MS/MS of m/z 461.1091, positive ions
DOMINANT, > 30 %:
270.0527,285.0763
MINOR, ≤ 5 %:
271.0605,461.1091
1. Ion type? [M+H]+
2. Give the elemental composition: C22H20O11
3. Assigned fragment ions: 285.0763 C16H13O5+; 271.0605 C15H11O5+; 270.0527 C15H10O5+
4. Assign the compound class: Flavonoids / Flavonoid glycosides
5. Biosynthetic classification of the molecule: Shikimates and Phenylpropanoids; Flavonoids
6. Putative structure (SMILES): COc1c(OC2OC(C(=O)O)C(O)C(O)C2O)cc(O)c2c(=O)cc(-c3ccccc3)oc12
7. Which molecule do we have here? Wogonoside
8. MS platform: Orbitrap ID-X
9. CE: NCE 20/30/60 merged
